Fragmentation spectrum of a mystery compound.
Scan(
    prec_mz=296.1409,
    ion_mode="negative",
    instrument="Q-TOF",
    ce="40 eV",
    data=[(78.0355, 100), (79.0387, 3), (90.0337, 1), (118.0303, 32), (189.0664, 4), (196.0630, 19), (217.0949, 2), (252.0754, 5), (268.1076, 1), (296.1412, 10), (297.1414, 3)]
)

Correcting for [M-H]-, the parent compound comes out at 296.1409 + 1.0073 = 297.1482 Da.
The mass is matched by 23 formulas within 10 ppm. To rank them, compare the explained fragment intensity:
C17H19N3O2 +1.5 ppm, 97%
C10H16FN9O +6.7 ppm, 97%
C15H24NO3P -4.1 ppm, 94%
C12H20ClN7 +4.4 ppm, 85%
C14H20FN3O3 -2.3 ppm, 83%
Result: C17H19N3O2 (+1.5 ppm, RDBE 10). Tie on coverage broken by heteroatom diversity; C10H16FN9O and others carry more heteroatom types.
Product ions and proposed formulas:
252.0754 C14H10N3O2-, loss of C3H8
196.0630 C12H8N2O-, loss of C5H10NO
189.0664 C10H9N2O2-, loss of C7H9N
118.0303 C7H4NO-, loss of C10H14N2O
78.0355 C5H4N-, loss of C12H14N2O2
Cleaved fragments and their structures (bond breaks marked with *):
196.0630 *c1ccc(NC(=O)c2ccncc2)cc1
78.0355 *c1ccncc1
The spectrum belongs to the C17H19N3O2 compound CCN(CC)C(=O)c1ccc(NC(=O)c2ccncc2)cc1.
